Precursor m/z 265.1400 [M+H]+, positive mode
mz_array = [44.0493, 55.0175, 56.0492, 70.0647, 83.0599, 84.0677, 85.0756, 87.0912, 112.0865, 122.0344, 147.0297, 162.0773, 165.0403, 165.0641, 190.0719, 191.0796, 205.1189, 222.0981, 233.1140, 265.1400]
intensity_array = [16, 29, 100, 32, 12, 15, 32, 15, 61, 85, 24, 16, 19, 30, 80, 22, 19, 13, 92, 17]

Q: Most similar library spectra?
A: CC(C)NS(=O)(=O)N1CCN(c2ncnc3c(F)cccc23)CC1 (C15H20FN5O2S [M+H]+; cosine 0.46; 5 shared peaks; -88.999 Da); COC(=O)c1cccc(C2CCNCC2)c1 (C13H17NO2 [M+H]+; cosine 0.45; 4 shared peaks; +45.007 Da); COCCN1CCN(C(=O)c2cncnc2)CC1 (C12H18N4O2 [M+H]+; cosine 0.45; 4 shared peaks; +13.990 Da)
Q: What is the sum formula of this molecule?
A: C11H16N6O2
Q: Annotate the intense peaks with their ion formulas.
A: 233.1140 C10H13N6O+; 190.0719 C8H8N5O+; 56.0492 C3H6N+
Q: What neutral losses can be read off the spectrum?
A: CH4O (methanol) to 233.1140
Q: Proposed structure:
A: C1CNCCN1c1nc2nc(COC)cc(=O)n2[nH]1
Q: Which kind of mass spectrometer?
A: Orbitrap ID-X
Q: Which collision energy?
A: 45% (normalized)
